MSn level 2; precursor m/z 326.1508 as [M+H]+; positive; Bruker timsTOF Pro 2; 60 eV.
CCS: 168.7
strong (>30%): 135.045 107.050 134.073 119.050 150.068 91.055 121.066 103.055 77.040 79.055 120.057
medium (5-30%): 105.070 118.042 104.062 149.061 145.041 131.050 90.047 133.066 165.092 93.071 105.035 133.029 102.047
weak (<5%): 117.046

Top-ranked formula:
C18H19N3O3
Elucidated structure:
COc1ccc(CCNc2nc3ccccc3c(=O)[nH]2)cc1OC
